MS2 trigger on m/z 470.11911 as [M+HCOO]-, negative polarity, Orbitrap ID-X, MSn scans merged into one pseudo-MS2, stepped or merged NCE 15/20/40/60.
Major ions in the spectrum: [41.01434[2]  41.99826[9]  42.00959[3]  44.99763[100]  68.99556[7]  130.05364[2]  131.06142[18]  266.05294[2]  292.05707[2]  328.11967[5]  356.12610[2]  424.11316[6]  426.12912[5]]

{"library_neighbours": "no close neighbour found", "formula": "C20H14F3N7O", "fragments": "426.12912 C20H15F3N7O-; 424.11316 C20H13F3N7O-; 68.99556 CF3-; 41.99826 CNO-", "diagnostic_ions": "41.99826 = cyanate", "smiles": "Cc1ccc(-n2nnnc2-c2cnc(-c3ccc(C(N)=O)cc3)nc2C(F)(F)F)cc1", "name": "4-[5-[1-(4-methylphenyl)-1H-tetraazol-5-yl]-4-(trifluoromethyl)-2-pyrimidinyl]benzamide"}
